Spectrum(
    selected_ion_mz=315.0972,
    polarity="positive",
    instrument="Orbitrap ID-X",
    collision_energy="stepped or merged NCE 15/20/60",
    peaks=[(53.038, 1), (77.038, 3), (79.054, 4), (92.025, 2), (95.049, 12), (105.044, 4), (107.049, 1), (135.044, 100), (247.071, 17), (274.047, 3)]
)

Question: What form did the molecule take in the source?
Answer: [M+H]+
Question: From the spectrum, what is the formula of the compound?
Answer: C16H14N2O5
Question: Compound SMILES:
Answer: COc1ccccc1C(=O)NN1C(=O)C2C3C=CC(O3)C2C1=O
